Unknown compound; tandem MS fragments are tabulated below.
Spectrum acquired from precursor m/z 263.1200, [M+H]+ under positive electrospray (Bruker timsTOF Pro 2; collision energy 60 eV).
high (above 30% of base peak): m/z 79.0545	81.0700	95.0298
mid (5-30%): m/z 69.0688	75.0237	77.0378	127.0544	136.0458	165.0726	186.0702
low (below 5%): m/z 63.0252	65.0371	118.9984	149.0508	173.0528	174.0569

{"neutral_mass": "262.1118", "fragments": "95.0298 C6H4F+, 81.0700 C6H9+, 79.0545 C6H7+, 77.0378 C6H5+, 69.0688 C5H9+", "formula": "C14H15FN2O2", "smiles": "CC1(c2nc(-c3cccc(F)c3)no2)CCOCC1"}
